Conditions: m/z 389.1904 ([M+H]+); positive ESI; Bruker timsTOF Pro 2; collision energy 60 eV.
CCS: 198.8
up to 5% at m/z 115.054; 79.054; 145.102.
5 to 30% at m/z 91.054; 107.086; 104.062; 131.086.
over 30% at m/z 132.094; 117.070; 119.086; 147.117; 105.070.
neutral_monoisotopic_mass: 388.1821
Ion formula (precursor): C21H29N2O3S+
Note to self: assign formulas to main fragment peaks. 147.117 C11H15+; 132.094 C10H12+; 119.086 C9H11+; 117.070 C9H9+; 105.070 C8H9+
Fragment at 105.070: C8H9+
The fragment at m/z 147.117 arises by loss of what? C10H14N2O3S
Which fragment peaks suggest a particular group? 91.054 = benzyl/tropylium
Which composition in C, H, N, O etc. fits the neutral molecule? C21H28N2O3S
How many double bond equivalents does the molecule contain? 9
What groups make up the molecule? amide; secondary amine; benzene ring
Compound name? 2-{[(4-tert-butylphenyl)methyl]amino}-N-(5-methanesulfonyl-2-methylphenyl)acetamide
Suggested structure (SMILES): Cc1ccc(S(C)(=O)=O)cc1NC(=O)CNCc1ccc(C(C)(C)C)cc1
